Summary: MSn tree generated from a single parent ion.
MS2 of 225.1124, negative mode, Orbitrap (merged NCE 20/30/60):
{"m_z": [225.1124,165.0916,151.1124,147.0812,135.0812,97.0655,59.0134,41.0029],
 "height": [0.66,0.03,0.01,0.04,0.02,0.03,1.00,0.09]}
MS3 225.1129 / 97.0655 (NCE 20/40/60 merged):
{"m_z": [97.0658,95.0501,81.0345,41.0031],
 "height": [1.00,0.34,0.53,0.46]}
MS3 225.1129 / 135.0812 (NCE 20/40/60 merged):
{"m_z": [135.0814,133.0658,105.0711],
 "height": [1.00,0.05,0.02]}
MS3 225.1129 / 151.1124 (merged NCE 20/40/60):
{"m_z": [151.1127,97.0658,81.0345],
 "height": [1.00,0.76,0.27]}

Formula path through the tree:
C12H17O4-, minus C6H8O3 gives C6H9O-
C12H17O4-, minus C3H6O3 gives C9H11O-
C12H17O4-, minus C2H2O3 gives C10H15O-
adduct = [M-H]-
formula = C12H18O4
name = 12-hydroxyjasmonic acid
smiles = O=C(O)CC1CCC(=O)C1CC=CCCO
reported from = Solanum tuberosum, Solanum lycopersicum, among others
